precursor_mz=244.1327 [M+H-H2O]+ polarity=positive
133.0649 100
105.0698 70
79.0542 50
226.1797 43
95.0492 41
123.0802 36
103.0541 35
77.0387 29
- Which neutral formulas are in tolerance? C15H19NO3 (-1.9 ppm), C10H19F4NO2 (+3.1 ppm), C8H16FN7O2 (+4.0 ppm); 7 CHNOPSFCl formulas within 5 ppm
- What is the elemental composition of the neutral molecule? C15H19NO3
- Which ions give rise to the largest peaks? 133.0649 C9H9O+, 105.0698 C8H9+, 103.0541 C8H7+, 95.0492 C6H7O+, 79.0542 C6H7+, 77.0387 C6H5+
- What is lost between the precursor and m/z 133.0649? C6H9NO
- RDBE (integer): 7
- Canonical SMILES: Cc1cc(C)cc(C(=O)N2CCCC(C(=O)O)C2)c1
- Instrument: Orbitrap ID-X, MSn scans merged into one pseudo-MS2
- Energy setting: NCE 20/30/40/60 merged
